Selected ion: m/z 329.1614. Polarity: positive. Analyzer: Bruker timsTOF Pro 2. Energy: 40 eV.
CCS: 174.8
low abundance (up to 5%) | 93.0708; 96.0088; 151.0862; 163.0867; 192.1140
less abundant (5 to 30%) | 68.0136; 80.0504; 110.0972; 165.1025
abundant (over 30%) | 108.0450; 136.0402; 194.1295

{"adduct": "[M+H]+", "neutral_mass": "328.1535", "precursor_ion": "C17H21N4O3+", "formula": "C17H20N4O3", "smiles": "Cc1noc(C23CCCC2CN(C(=O)c2conc2C2CC2)C3)n1"}
